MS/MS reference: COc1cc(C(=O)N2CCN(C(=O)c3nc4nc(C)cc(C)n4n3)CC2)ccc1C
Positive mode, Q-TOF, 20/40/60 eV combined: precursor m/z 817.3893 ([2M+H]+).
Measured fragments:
m/z  RA
409.198  100
149.061  22
150.057  6
259.131  5
Ion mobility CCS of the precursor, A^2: 275.0
